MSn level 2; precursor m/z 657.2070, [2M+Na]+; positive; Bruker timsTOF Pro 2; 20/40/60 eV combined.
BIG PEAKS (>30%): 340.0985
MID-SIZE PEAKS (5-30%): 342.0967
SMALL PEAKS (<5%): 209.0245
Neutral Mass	317.1086
Formula	C17H19NO3S
Smiles	COc1ccc(C)cc1S(=O)(=O)N1c2ccccc2CC1C
Name	1-(2-methoxy-5-methylbenzenesulfonyl)-2-methyl-2,3-dihydro-1H-indole
